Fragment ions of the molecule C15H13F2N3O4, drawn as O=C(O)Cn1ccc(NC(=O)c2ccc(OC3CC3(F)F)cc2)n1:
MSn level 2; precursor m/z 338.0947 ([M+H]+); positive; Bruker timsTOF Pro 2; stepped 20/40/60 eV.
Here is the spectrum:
77.0201 19 C3H3F2+
121.0285 39 C7H5O2+
147.0441 33 C9H7O2+
197.0410 19 C10H7F2O2+
270.0872 23 C14H12N3O3+
288.0979 24 C14H14N3O4+
320.0842 24 C15H12F2N3O3+
338.0949 100 C15H14F2N3O4+
